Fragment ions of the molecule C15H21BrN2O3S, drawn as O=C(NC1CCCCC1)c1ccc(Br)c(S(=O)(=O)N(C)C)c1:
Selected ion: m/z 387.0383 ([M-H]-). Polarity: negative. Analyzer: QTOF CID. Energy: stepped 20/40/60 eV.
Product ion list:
Large, above 30% of base peak: 78.919, 218.913, 387.038 | Medium, 5-30%: 108.012, 154.950, 261.955
CCS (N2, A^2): 183.4
